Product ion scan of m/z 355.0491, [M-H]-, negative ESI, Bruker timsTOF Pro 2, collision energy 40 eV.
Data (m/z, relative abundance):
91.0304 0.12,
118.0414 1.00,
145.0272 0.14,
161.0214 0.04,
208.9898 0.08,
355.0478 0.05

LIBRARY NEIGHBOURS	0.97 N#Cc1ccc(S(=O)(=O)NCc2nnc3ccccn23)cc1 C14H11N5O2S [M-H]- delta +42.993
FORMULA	C14H11F3N4O2S
SMILES	O=S(=O)(NCc1nnc2ccccn12)c1ccc(C(F)(F)F)cc1
